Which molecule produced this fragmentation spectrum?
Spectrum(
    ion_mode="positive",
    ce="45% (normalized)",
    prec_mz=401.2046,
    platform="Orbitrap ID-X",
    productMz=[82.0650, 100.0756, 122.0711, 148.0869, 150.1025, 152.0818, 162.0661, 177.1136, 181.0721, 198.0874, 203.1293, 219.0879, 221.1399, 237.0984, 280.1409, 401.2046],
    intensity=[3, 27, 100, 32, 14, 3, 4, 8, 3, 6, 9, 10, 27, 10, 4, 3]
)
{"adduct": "[M+H]+", "formula": "C18H24N8O3", "smiles": "Cn1c(=O)c2c(ncn2CC(O)CN2CCN(c3ncccn3)CC2)n(C)c1=O", "name": "7-{2-hydroxy-3-[4-(2-pyrimidinyl)-1-piperazinyl]propyl}-1,3-dimethyl-3,7-dihydro-1H-purine-2,6-dione"}
